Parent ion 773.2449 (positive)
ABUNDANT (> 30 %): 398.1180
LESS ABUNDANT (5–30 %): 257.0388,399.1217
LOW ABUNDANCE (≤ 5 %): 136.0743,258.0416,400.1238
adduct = [2M+Na]+
formula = C20H19F2NO4
smiles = O=C(O)CN(C(=O)c1ccc(-c2ccc(F)cc2)cc1F)C1CCOCC1
instrument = Bruker timsTOF Pro 2
collision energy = 40 eV
ccs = 280.2
